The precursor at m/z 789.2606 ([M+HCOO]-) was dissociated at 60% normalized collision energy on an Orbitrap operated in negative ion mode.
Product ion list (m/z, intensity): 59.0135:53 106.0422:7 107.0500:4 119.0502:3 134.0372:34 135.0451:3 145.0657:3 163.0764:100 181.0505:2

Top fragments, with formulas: 163.0764 C10H11O2-; 134.0372 C8H6O2-; 107.0500 C7H7O-; 106.0422 C7H6O-; 59.0135 C2H3O2-
m/z 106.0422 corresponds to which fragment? C7H6O-
What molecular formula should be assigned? C37H44O16
Functional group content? ester; phenol; alcohol; glycoside; benzene ring
Top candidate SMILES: CC(=O)OC(C)C(O)(Cc1ccc(O)cc1)C(=O)OC(C)C(O)(Cc1ccc(O)cc1)C(=O)OCc1ccc(OC2OC(CO)C(O)C(O)C2O)cc1
